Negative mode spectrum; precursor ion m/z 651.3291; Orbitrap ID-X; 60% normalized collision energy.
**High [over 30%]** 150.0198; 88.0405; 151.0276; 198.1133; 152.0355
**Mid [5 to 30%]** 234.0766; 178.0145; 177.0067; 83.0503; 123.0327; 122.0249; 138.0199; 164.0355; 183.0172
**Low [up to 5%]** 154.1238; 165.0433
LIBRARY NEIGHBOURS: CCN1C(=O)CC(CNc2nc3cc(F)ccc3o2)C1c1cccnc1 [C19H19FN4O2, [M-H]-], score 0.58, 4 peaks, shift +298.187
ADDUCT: [M-H]-
FORMULA: C36H48N2O9
FRAGMENTS: 198.1133 C10H16NO3-; 154.1238 C9H16NO-; 123.0327 C6H5NO2-; 122.0249 C6H4NO2-; 88.0405 C3H6NO2-; 83.0503 C5H7O-
CLASS: Carboxylic acids and derivatives
NAME: Hydroxymycotrienin A
SMILES: COC1C=CC=CC=CCC(OC(=O)C(C)NC(=O)C2CCCCC2)C(C)C(O)C(C)=CCCC2=C(O)C(=O)C=C(NC(=O)C1)C2=O
